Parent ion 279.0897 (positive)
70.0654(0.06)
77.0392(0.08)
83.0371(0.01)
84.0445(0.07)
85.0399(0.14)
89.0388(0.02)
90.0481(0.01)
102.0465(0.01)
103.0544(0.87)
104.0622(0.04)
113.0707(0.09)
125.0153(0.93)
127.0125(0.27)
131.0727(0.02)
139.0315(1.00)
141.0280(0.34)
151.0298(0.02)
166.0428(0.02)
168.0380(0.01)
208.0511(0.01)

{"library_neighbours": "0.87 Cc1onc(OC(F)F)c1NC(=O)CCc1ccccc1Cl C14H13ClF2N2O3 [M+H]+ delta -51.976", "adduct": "[M+H-CH3OH]+", "formula": "C15H19ClN2O3", "precursor_ion": "C14H16ClN2O2+", "diagnostic_ions": "125.0153 = chlorobenzyl, 77.0392 = phenyl, 70.0654 = pyrrolinium (proline/pyrrolidine immonium)", "rdbe": "7", "smiles": "COC(=O)N1CCC(NC(=O)CCc2cccc(Cl)c2)C1", "instrument": "Bruker timsTOF Pro 2", "collision_energy": "40 eV", "ccs": "156.5"}
